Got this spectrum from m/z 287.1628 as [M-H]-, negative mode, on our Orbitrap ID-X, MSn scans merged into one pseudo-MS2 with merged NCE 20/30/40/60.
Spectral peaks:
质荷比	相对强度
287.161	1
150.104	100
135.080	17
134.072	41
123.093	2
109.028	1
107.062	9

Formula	C14H20N6O
Smiles	Cn1cc(CNC(=O)Nc2cnc(C(C)(C)C)nc2)cn1
